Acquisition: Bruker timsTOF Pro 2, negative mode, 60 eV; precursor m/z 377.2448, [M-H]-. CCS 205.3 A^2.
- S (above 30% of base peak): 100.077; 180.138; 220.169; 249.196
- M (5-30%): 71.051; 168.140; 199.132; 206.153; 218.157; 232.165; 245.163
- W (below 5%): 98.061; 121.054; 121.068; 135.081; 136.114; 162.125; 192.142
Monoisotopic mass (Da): 378.2519
Elemental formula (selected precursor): C21H33N2O4-
Assigned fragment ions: 249.196 C15H25N2O-, 218.157 C14H20NO-, 100.077 C5H10NO-
What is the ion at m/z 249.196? C15H25N2O-
Which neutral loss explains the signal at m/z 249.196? C6H8O3
What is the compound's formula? C21H34N2O4
Hydrogen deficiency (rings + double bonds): 6
Detected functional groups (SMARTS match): carboxylic acid, amide, piperidine
Tentative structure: CCC(C)C(=O)N1CCCC(C(=O)N2CCC(C(=O)O)C3CCCCC32)C1
